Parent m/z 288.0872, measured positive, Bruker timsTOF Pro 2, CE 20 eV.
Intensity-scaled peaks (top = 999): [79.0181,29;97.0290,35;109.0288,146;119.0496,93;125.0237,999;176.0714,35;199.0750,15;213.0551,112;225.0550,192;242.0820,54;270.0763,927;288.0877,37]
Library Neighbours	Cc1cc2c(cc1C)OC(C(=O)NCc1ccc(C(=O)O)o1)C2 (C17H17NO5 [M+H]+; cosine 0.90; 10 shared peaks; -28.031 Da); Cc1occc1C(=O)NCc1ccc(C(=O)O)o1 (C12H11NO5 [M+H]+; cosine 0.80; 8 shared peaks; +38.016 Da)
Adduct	[M+H]+
Formula	C15H13NO5
Fragments	270.0763 C15H12NO4+, 225.0550 C14H9O3+, 213.0551 C13H9O3+, 125.0237 C6H5O3+, 109.0288 C6H5O2+
Groups	carboxylic acid; amide; benzene ring; furan
Smiles	O=C(O)c1ccc(CNC(=O)C2Cc3ccccc3O2)o1
Name	5-{[(2,3-dihydro-1-benzofuran-2-yl)formamido]methyl}furan-2-carboxylic acid
